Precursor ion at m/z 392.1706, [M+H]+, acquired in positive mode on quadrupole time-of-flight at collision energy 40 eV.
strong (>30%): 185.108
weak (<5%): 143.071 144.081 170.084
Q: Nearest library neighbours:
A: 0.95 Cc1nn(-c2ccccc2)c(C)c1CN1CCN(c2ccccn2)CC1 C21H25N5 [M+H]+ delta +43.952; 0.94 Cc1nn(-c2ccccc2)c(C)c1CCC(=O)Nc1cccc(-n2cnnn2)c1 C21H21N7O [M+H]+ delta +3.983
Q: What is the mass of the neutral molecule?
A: 391.1620
Q: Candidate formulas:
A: C21H29NO2S2 (-1.7 ppm), C19H20F3N5O (+3.4 ppm), C10H29N7O5S2 (-9.8 ppm); 99 CHNOPSFCl formulas within 10 ppm
Q: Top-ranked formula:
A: C19H20F3N5O
Q: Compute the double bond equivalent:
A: 11
Q: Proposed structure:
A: Cc1nn(-c2ccccc2)c(C)c1CN(C)C(=O)Cn1ccc(C(F)(F)F)n1
